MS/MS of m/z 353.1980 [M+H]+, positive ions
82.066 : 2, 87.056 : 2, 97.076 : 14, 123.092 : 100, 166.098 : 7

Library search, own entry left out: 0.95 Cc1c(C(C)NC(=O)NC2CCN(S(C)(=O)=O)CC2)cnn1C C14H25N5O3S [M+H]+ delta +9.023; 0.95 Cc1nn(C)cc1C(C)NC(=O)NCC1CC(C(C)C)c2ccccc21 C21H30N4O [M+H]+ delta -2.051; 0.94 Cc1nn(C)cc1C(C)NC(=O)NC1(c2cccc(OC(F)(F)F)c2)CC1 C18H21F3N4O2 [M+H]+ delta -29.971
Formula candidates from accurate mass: C20H24N4O2 (+2.3 ppm), C20H32OS2 (+3.6 ppm), C14H26F2N4O4 (-4.2 ppm); 40 CHNOPSFCl formulas within 10 ppm
What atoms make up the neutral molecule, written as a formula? C20H24N4O2
What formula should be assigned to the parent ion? C20H25N4O2+
Report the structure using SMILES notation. n1cc(C(C)NC(=O)NCCOc2ccc3ccccc3c2)c(C)n1C
MS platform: Bruker timsTOF Pro 2
Collision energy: 40 eV
Collision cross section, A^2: 175.7
